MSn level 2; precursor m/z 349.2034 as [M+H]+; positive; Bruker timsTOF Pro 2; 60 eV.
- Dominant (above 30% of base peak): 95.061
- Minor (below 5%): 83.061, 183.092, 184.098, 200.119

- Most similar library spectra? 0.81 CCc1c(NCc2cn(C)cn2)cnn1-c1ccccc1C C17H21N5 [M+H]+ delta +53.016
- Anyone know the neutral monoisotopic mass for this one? 348.1950
- Possible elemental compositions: C21H24N4O (+3.2 ppm), C21H32S2 (+4.5 ppm), C18H28N4OS (-6.5 ppm); 33 CHNOPSFCl formulas within 10 ppm
- Identify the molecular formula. C21H24N4O
- Fragmentation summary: 184.098 C12H12N2+, 95.061 C5H7N2+, 83.061 C4H7N2+
- Determine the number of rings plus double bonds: 12
- Identify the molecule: N-ethyl-2-(4-{[(1-methyl-1H-imidazol-2-yl)methyl]amino}phenyl)-N-phenylacetamide
- Proposed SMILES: CCN(C(=O)Cc1ccc(NCc2nccn2C)cc1)c1ccccc1
